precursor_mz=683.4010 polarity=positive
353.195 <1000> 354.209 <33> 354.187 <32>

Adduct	[2M+Na]+
Formula	C18H26N4O2
Instrument	Bruker timsTOF Pro 2
Collision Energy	40 eV
Ccs	266.8
